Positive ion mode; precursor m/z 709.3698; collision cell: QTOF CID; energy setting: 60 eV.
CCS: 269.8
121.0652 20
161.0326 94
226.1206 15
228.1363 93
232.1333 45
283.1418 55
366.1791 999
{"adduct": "[2M+Na]+", "neutral_mass": "343.1896", "formula": "C19H25N3O3", "fragments": "366.1791 C19H25N3NaO3+, 283.1418 C15H20N2NaO2+, 232.1333 C14H18NO2+, 228.1363 C13H19NNaO+, 161.0326 C6H6N2NaO2+", "groups": "methoxy; urea; benzene ring", "smiles": "COc1ccc(C2CCCCCN2C(=O)NCc2cc(C)on2)cc1"}
